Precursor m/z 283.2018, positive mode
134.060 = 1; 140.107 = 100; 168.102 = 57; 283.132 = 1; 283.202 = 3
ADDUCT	[M+H]+
FORMULA	C15H26N2O3
FRAGMENTS	168.102 C9H14NO2+, 140.107 C8H14NO+
GROUPS	amide, lactam, alcohol
SMILES	CC(C)C(C(=O)NC1CCC(O)CC1)N1CCCC1=O
INSTRUMENT	Orbitrap ID-X
COLLISION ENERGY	NCE 20%
